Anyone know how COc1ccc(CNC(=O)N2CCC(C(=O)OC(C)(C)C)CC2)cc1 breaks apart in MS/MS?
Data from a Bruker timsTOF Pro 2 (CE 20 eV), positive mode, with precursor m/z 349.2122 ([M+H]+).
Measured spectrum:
m=112.0764;h=6
m=121.0653;h=98
m=128.0712;h=2
m=130.0868;h=30
m=156.0662;h=100
m=185.0929;h=76
m=293.1500;h=57
